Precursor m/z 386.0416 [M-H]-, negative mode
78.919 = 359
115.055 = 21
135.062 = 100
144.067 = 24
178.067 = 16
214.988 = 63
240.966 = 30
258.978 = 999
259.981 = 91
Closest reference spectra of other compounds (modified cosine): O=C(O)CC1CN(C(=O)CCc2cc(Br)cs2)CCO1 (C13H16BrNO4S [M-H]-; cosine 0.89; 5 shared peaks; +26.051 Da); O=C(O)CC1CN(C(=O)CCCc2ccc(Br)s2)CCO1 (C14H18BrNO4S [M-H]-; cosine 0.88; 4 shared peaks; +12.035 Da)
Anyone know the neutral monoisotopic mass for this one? 387.0481
Molecular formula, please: C16H19BrFNO4
Major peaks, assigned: 214.988 C9H9BrF-; 135.062 C9H8F-; 78.919 Br-
Identify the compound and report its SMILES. CC(Cc1ccc(F)c(Br)c1)C(=O)N1CCOC(CC(=O)O)C1
Instrument: Bruker timsTOF Pro 2
Energy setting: 40 eV
Collision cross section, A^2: 182.6
